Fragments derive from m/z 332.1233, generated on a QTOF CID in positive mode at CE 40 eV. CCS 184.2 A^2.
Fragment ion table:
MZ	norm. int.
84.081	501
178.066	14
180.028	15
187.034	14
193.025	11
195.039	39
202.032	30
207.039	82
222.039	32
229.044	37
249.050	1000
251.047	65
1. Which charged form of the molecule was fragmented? [M+H]+
2. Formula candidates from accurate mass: C17H18FN3OS (+1.7 ppm), C12H18F5N3S (+5.6 ppm), C12H27ClNO3PS (+6.8 ppm); 56 CHNOPSFCl formulas within 10 ppm
3. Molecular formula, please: C17H18FN3OS
4. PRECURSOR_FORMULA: C17H19FN3OS+
5. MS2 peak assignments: 249.050 C12H10FN2OS+; 207.039 C10H8FN2S+; 84.081 C5H10N+
6. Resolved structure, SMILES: C1CC(=O)Nc2cc(F)c(-c3csc(C4CCCCN4)n3)cc21
